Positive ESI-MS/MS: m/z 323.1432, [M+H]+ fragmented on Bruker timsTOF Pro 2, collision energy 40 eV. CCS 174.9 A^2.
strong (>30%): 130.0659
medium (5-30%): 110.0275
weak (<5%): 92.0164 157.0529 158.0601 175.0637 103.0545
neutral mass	322.1351
formula	C16H22N2O3S
smiles	CC(C)(C)S(=O)(=O)CCNC(=O)Cc1c[nH]c2ccccc12
name	2-(1H-indol-3-yl)-N-[2-(2-methylpropane-2-sulfonyl)ethyl]acetamide
